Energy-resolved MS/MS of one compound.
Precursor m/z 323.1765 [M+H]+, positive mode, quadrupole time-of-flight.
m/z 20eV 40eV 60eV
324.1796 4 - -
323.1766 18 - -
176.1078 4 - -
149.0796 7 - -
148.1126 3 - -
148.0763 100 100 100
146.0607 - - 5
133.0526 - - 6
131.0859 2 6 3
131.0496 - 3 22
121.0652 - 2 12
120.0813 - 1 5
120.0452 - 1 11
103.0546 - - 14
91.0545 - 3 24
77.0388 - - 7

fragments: 148.0763 C9H10NO+, 131.0496 C9H7O+, 121.0652 C8H9O+, 120.0452 C7H6NO+, 103.0546 C8H7+, 91.0545 C7H7+
formula: C20H22N2O2
smiles: C1COc2ccccc2C(C(=O)N2CC(Cc3ccccc3)C2)N1
